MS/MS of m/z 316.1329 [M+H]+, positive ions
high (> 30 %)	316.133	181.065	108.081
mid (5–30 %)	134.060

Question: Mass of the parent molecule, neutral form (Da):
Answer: 315.1259
Question: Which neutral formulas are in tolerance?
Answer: C21H17NO2 (-1.0 ppm), C13H21N3O4S (+1.1 ppm), C13H19ClFN5O (-1.9 ppm), C11H23FNO6P (+2.9 ppm), C15H23Cl2N3 (-4.1 ppm); 24 CHNOPSFCl formulas within 5 ppm
Question: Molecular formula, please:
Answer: C21H17NO2
Question: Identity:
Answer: N-methyl-2-naphtho[2,1-b]furan-1-yl-N-phenylacetamide
Question: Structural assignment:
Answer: c1cc2occ(CC(=O)N(C)c3ccccc3)c2c2ccccc12
Question: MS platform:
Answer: Orbitrap ID-X
Question: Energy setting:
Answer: 20% (normalized)
